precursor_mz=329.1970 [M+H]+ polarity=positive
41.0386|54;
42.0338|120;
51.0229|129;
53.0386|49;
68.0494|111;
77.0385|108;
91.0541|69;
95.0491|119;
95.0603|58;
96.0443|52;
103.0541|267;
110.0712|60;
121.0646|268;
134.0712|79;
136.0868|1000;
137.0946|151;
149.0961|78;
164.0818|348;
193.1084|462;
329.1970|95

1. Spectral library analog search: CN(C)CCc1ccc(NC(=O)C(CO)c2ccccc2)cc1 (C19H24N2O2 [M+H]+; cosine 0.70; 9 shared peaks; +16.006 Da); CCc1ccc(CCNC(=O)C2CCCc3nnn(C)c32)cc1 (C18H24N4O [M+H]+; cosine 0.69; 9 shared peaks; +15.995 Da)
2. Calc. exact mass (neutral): 328.1899
3. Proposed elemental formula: C18H24N4O2
4. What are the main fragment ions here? 193.1084 C9H13N4O+; 164.0818 C8H10N3O+; 136.0868 C7H10N3+; 121.0646 C8H9O+; 103.0541 C8H7+
5. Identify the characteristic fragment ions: 77.0385 = phenyl
6. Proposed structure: CCOc1ccccc1CCNC(=O)C1CCc2nc(C)nn2C1
7. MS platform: Orbitrap ID-X, MSn scans merged into one pseudo-MS2
8. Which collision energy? NCE 20/40/45/60 merged
